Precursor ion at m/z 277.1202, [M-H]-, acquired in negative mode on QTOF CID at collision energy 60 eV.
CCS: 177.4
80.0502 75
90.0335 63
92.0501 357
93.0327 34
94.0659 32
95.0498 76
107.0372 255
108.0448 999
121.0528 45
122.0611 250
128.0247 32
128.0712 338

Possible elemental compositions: C7H15F5N6 (-1.3 ppm), C14H18N2O4 (+2.9 ppm), C12H15FN6O (-6.0 ppm); 20 CHNOPSFCl formulas within 10 ppm. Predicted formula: C14H18N2O4. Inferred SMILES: Cc1cccn(CC(=O)N2CCCC(C(=O)O)C2)c1=O.
